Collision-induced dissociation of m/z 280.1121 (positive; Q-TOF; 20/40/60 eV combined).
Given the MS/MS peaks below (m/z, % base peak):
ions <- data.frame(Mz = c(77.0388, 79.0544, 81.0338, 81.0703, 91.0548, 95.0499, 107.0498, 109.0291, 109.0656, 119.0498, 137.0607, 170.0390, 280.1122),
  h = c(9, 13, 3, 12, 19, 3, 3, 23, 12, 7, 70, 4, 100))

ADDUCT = [M+H]+
FORMULA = C13H17N3O2S
SMILES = CC(C)c1nnc(NC(=O)c2occc2C(C)C)s1
